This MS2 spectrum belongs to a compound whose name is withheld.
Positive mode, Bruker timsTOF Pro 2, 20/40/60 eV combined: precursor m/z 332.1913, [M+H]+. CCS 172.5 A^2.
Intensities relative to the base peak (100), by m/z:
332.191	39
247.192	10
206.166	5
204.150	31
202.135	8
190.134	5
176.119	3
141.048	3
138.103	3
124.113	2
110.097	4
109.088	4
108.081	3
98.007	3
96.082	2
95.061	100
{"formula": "C17H25N5S", "smiles": "CN(Cc1nccs1)C1CC12CCN(Cc1ccnn1C)CC2"}
